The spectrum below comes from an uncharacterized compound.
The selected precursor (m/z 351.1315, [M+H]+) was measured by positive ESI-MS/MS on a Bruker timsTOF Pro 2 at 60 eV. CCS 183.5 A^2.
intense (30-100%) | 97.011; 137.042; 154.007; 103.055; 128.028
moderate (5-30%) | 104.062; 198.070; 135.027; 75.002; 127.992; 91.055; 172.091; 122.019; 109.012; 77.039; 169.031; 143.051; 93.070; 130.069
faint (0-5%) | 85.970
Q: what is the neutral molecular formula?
C16H22N4OS2
Which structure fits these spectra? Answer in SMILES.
C(=O)(Nc1nnc(C(CC)CC)s1)N1CCCC1c1cccs1
Name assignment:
N-[5-(pentan-3-yl)-1,3,4-thiadiazol-2-yl]-2-(thiophen-2-yl)pyrrolidine-1-carboxamide
